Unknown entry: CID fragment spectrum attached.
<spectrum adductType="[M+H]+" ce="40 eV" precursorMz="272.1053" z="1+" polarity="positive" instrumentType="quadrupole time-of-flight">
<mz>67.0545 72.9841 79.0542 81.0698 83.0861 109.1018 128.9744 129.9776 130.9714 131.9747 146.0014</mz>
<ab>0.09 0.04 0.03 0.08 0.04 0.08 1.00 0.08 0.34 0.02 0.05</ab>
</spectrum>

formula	C13H18ClNO3
smiles	CC(C)C1OCCC1CNC(=O)c1ccc(Cl)o1
